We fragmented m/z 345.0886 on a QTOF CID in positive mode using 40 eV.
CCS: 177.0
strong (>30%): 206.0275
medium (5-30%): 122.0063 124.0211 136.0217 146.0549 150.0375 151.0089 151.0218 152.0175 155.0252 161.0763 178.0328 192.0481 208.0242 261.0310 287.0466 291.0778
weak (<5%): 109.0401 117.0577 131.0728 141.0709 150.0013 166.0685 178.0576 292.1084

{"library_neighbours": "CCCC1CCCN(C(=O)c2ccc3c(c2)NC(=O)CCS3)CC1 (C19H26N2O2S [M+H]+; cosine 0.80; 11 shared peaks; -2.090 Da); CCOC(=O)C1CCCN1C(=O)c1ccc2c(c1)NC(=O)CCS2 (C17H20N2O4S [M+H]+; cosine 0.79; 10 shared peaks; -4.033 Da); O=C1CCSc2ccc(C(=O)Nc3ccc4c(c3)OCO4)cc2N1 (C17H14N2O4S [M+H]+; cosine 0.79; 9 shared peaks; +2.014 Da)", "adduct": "[M+H]+", "formula": "C15H15F3N2O2S", "fragments": "261.0310 C10H8F3N2OS+; 206.0275 C10H8NO2S+; 150.0375 C8H8NS+; 136.0217 C7H6NS+; 122.0063 C6H4NS+", "smiles": "C=CCN(CC(F)(F)F)C(=O)c1ccc2c(c1)NC(=O)CCS2"}
